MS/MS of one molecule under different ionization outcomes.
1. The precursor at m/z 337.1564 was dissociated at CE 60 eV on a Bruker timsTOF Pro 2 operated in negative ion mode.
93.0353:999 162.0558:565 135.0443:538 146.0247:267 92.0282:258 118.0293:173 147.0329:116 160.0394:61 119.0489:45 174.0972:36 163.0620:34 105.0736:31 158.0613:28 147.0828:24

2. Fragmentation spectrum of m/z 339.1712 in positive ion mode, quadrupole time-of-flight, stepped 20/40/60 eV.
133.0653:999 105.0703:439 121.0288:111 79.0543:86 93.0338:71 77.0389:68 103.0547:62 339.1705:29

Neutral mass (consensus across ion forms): 338.1637 from 337.1564 as [M-H]-, 338.1639 from 339.1712 as [M+H]+
Question: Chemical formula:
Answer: C20H22N2O3
Question: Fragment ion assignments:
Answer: from the [M+H]+ precursor, 133.0653 C9H9O+; 121.0288 C7H5O2+; 105.0703 C8H9+; 93.0338 C6H5O+; 79.0543 C6H7+
Question: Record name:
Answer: 3-[4-(2,3-dimethylbenzoyl)piperazine-1-carbonyl]phenol
Question: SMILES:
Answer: Cc1cccc(C(=O)N2CCN(C(=O)c3cccc(O)c3)CC2)c1C
